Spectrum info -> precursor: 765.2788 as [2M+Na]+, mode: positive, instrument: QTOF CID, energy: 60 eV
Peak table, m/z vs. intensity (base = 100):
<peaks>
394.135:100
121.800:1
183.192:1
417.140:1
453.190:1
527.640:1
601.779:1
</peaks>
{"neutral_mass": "371.1457", "formula": "C17H20F3N3O3"}
